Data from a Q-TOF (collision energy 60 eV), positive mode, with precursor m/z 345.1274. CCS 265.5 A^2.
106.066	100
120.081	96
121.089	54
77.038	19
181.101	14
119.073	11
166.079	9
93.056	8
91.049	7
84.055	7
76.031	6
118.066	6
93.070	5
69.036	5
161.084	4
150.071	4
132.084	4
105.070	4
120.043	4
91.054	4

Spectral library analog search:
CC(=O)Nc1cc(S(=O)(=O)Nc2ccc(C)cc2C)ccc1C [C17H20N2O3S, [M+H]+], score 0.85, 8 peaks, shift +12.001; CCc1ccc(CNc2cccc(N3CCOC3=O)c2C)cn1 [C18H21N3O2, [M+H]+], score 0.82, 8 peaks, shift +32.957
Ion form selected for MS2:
[M+H]+
Possible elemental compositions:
C14H23ClF2O5 (-0.2 ppm), C18H20N2O3S (+1.9 ppm), C23H17FO2 (-3.3 ppm), C10H25ClN6OS2 (-5.4 ppm); 81 CHNOPSFCl formulas within 10 ppm
Formula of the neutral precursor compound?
C18H20N2O3S
Formula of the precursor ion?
C18H21N2O3S+
Which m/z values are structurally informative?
77.038 = phenyl
Connectivity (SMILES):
Cc1ccc(NS(=O)(=O)c2ccc(NC(=O)C3CC3)cc2)c(C)c1
Name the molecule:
N-{4-[(2,4-dimethylphenyl)sulfamoyl]phenyl}cyclopropanecarboxamide
